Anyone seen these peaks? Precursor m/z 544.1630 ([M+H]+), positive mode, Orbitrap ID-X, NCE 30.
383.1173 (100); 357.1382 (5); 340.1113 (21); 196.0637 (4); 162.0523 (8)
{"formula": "C26H24F3N5O3S", "rdbe": "16", "smiles": "NS(=O)(=O)c1ccc(-n2nc(CCCNC(=O)Nc3ccc(C(F)(F)F)cc3)cc2-c2ccccc2)cc1", "name": "PTUPB"}
